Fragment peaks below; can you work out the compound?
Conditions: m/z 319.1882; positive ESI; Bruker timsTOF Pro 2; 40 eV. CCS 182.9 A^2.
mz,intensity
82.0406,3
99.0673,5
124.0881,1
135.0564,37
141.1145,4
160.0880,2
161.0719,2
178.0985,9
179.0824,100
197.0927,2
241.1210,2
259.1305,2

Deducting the [M+H]+ adduct from the precursor gives 319.1882 - 1.0073 = 318.1809 Da.
With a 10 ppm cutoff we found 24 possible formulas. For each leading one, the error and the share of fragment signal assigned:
C15H22N6O2 +1.6 ppm, 99%
C12H23FN6O3 -2.0 ppm, 98%
C13H27N4O3P -3.6 ppm, 100%
C10H23ClN10 +4.3 ppm, 98%
C15H22N6O2 and C13H27N4O3P explain the fragments about equally well. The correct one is C15H22N6O2 (+1.6 ppm, RDBE 8).
Fragment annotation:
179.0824 C9H11N2O2+, loss of C6H12N4
178.0985 C9H12N3O+, loss of C6H11N3O
141.1145 C6H13N4+, loss of C9H10N2O2
135.0564 C7H7N2O+, loss of C8H16N4O
99.0673 C3H7N4+, loss of C12H16N2O2
Explained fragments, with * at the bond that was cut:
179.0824 *C(=O)c1n[nH]c2c1CC(C)OC2C
141.1145 *NCc1nncn1C(C)C
99.0673 *NCc1nncn1*
Confirmed: CC1Cc2c(C(=O)NCc3nncn3C(C)C)n[nH]c2C(C)O1 (C15H22N6O2).
